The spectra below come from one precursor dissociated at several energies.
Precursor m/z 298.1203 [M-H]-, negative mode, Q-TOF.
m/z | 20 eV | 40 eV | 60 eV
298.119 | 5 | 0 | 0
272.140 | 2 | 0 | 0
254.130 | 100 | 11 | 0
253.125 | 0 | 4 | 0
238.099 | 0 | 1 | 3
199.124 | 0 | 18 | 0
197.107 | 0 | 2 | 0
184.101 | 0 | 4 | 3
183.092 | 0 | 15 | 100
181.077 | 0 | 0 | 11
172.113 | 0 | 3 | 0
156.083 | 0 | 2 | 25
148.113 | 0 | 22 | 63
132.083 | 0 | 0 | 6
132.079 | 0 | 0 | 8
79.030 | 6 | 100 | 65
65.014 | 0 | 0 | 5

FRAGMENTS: 254.130 C15H16N3O-; 156.083 C11H10N-; 148.113 C10H14N-; 79.030 C4H3N2-
FORMULA: C16H17N3O3
SMILES: CC(C)(C)c1ccc(NC(=O)c2cnc(C(=O)O)cn2)cc1
NAME: 5-[(4-tert-butylphenyl)carbamoyl]pyrazine-2-carboxylic acid
